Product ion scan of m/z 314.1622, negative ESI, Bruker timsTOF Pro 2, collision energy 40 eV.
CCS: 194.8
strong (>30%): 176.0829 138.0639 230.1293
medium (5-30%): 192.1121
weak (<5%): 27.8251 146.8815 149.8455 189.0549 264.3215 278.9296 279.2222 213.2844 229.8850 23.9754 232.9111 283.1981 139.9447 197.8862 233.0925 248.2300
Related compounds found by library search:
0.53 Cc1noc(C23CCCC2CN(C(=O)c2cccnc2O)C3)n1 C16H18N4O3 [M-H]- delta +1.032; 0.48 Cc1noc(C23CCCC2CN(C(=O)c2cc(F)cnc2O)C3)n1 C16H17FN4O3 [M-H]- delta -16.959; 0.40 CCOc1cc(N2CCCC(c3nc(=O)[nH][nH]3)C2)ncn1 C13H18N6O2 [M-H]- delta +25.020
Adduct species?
[M-H]-
What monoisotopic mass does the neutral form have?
315.1695
Top-ranked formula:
C16H21N5O2
What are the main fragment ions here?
230.1293 C13H16N3O-; 176.0829 C9H10N3O-
Best-matching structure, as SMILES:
c1(C23CCCC2CN(C(=O)c2nc(C)[nH]c2C)C3)nc(C)no1
